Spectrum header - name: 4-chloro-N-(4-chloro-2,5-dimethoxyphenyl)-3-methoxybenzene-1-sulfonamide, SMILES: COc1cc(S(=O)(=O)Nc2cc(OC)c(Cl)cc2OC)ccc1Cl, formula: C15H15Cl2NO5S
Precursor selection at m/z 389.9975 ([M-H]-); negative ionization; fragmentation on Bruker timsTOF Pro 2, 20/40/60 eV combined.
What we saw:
> 30 %: 359.951	389.998
5–30 %: 125.987	165.982	200.999	244.989	253.955	374.975
